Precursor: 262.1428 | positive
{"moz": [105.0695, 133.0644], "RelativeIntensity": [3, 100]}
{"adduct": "[M+H]+", "candidate_formulas": "C10H20ClN5O (-0.4 ppm), C10H19F4NO2 (+1.3 ppm), C8H16FN7O2 (+2.2 ppm), C13H21F2NS (-2.9 ppm), C15H19NO3 (-3.7 ppm); 6 CHNOPSFCl formulas within 5 ppm", "formula": "C15H19NO3", "rdbe": "7", "smiles": "O=C(O)C1CCCN(C(=O)c2c(C)cccc2C)C1", "instrument": "Orbitrap ID-X", "collision_energy": "30% (normalized)"}
